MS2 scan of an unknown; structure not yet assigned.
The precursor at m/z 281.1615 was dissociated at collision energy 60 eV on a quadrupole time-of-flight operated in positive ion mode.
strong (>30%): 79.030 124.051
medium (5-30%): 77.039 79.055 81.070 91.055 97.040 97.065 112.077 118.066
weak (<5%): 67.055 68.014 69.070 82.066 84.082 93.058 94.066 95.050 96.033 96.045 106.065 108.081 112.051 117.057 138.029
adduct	[M+H]+
neutral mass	280.1535
formula	C13H20N4O3
rdbe	6
smiles	CCOc1cc(NCC2(C(N)=O)CCOCC2)ncn1
